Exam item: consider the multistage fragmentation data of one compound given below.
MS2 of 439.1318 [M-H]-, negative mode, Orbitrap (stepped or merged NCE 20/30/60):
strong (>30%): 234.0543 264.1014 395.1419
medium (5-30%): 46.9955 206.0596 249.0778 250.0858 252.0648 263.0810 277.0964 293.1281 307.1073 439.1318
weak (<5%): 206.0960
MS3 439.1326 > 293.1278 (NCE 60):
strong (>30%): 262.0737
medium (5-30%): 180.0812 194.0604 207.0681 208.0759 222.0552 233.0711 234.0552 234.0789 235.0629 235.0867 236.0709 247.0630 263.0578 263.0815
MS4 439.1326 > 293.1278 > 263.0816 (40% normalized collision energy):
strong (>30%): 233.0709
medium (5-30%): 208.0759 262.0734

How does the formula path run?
C23H23N2O5S- -(C5H6O3S)-> C18H17N2O2- -(C2H6)-> C16H11N2O2-
1. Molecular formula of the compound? C23H24N2O5S
2. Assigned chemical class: Phenylquinolines
3. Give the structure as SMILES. n1c(-c2ccc(OC)c(OC)c2)cc(C(=O)NC(CCSC)C(=O)O)c2ccccc12
